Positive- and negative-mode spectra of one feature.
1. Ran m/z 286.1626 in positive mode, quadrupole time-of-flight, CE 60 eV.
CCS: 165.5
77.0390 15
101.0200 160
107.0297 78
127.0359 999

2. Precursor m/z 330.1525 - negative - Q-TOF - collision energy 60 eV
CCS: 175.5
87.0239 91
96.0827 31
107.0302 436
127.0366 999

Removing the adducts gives 285.1553 from 286.1626 as [M+H]+, 285.1543 from 330.1525 as [M+HCOO]-.
Question: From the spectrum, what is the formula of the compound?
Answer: C15H21F2NO2
Question: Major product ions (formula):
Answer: from the [M+HCOO]- precursor, 127.0366 C7H5F2-; 107.0302 C7H4F-; 96.0827 C6H10N-; 87.0239 C7H3-
Question: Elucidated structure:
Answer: N(C(=O)Cc1ccc(F)c(F)c1)C(CO)CC(C)(C)C
